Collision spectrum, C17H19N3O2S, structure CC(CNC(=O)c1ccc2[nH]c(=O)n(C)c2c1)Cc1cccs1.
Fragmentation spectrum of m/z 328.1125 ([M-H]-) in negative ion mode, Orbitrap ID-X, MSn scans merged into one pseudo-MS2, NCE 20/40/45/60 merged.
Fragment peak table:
[(41.9983 3) CNO-;(104.0381 5) C6H4N2-;(132.0329 80) C7H4N2O-;(146.0483 11) C8H6N2O-;(147.0563 100) C8H7N2O-;(149.0352 4);(187.0387 9) C9H5N3O2-;(202.0620 14) C10H8N3O2-;(214.0623 5) C11H8N3O2-;(230.0934 11) C12H12N3O2-;(328.1125 49) C17H18N3O2S-]
